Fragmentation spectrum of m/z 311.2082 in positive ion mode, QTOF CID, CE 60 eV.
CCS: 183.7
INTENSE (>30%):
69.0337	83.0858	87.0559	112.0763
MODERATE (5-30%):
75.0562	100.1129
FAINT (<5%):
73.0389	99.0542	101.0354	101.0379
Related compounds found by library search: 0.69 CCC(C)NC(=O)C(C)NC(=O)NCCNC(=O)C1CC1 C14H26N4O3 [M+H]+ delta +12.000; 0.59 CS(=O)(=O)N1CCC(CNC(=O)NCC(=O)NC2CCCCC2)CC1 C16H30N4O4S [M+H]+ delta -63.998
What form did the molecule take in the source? [M+H]+
What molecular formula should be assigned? C15H26N4O3
Ring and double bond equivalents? 5
Can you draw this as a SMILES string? O=C(CNC(=O)NCCNC(=O)C1CC1)NC1CCCCC1
